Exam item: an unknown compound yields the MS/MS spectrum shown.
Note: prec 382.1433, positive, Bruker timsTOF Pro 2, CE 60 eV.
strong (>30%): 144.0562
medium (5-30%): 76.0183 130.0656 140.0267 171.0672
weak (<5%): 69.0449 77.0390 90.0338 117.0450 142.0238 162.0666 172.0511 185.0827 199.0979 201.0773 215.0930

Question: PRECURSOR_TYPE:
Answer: [M+H]+
Question: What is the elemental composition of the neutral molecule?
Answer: C20H20ClN5O
Question: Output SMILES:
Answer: n1cccn1-c1ccnc(C(=O)N2CCCN(c3ccccc3Cl)CC2)c1
Question: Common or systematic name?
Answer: 1-(2-chlorophenyl)-4-[4-(1H-pyrazol-1-yl)pyridine-2-carbonyl]-1,4-diazepane
